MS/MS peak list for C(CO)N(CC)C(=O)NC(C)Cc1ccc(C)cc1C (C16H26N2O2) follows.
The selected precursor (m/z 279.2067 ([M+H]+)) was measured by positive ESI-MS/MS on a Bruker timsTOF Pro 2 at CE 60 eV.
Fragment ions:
LOW, up to 5%: m/z 78.0469, 79.0547, 93.0707
MID, 5 to 30%: m/z 72.0819, 77.0395, 90.0921, 103.0552, 104.0627, 105.0702, 115.0549, 117.0707
HIGH, over 30%: m/z 91.0553, 119.0863
Ion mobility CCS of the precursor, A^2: 163.1
